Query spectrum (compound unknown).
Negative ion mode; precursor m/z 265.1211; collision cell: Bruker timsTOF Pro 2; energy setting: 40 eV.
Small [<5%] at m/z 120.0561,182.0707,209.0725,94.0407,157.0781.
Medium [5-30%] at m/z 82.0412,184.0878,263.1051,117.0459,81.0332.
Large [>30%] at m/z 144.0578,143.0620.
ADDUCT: [M-H]-
FORMULA: C14H14N6
SMILES: c1ccc2nc(NC3CCc4ncnn4C3)cnc2c1
